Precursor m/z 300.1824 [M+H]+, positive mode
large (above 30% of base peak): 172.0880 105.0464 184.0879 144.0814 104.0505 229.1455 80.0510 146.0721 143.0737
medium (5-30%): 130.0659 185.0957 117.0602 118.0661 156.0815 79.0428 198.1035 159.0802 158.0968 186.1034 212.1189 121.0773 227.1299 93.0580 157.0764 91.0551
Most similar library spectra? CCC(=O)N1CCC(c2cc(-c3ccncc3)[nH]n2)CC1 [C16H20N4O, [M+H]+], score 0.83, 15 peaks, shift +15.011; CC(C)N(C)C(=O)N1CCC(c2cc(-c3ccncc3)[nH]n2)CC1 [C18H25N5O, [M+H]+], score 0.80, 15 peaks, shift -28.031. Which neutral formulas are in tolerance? C16H21N5O (+1.7 ppm), C8H25N7O3S (+3.9 ppm), C11H27FN3O3P (-7.6 ppm); 17 CHNOPSFCl formulas within 10 ppm. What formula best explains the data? C16H21N5O. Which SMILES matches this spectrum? CCNC(=O)N1CCC(c2cc(-c3ccncc3)[nH]n2)CC1. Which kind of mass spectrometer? Bruker timsTOF Pro 2. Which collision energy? 60 eV. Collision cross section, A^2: 181.3.
